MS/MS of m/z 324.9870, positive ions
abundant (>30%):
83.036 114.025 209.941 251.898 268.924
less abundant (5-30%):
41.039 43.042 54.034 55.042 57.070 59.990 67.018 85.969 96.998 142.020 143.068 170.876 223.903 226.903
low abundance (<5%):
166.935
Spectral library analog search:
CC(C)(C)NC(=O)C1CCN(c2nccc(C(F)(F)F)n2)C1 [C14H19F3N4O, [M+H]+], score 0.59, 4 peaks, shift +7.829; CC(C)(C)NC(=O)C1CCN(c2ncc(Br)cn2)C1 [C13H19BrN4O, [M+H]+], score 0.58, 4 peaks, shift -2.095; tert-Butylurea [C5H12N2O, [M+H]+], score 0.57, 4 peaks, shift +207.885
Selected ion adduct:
[M+H]+
Suggest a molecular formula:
C9H13IN2OS
Losses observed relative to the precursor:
C4H8 (butene) to 268.924
What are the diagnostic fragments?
57.070 = butyl cation
Assigned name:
2-(butylsulfanyl)-5-iodo-6-methyl-4-pyrimidinol
SMILES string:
CCCCSc1nc(=O)c(I)c(C)[nH]1
Which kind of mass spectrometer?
Orbitrap ID-X
Which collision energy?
60% (normalized)
